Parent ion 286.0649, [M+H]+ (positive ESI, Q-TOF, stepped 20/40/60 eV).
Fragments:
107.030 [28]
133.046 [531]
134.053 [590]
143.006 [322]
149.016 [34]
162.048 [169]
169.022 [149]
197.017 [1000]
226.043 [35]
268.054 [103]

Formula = C13H13ClFNO3
Smiles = O=C(O)CCNC(=O)C1CC1c1c(F)cccc1Cl
Name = 3-{[2-(2-chloro-6-fluorophenyl)cyclopropyl]formamido}propanoic acid
